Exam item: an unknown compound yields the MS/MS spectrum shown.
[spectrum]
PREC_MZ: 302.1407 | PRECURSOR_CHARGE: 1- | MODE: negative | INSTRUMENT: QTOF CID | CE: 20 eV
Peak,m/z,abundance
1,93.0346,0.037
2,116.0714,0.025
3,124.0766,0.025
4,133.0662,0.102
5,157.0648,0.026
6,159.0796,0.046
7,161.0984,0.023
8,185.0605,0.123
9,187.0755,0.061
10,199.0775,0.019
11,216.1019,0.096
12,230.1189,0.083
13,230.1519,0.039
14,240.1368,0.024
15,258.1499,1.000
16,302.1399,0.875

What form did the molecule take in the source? [M-H]-. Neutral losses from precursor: CO2 (carbon dioxide) to 258.1499. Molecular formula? C17H21NO4. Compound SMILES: C1COc2ccccc2C12CC2C(=O)N(CC(=O)O)C(C)C.
